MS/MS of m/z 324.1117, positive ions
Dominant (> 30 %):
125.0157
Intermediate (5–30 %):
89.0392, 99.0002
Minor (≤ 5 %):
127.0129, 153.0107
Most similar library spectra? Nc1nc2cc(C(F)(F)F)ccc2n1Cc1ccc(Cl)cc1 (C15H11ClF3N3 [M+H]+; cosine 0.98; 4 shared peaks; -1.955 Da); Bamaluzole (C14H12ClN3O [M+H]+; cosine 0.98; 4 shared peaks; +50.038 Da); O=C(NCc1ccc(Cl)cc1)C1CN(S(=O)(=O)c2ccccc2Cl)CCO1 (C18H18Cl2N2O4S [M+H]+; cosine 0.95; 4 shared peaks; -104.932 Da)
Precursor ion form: [M+H]+
Exact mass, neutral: 323.1037
Possible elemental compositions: C15H18ClN3O3 (+2.3 ppm), C10H18FN5O4S (-6.0 ppm), C12H22ClN3O3S (-8.1 ppm); 56 CHNOPSFCl formulas within 10 ppm
Which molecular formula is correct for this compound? C15H18ClN3O3
Q: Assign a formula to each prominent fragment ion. 153.0107 C8H6ClO+, 125.0157 C7H6Cl+, 99.0002 C5H4Cl+, 89.0392 C7H5+
Structure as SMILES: NC1CC(CNC(=O)C(=O)NC2COc3ccc(Cl)cc32)C1
Assigned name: N'-(5-chloro-2,3-dihydro-1-benzofuran-3-yl)-N-{[(1s,3s)-3-aminocyclobutyl]methyl}ethanediamide
Instrument: Bruker timsTOF Pro 2
Collision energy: 60 eV
CCS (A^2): 177.0
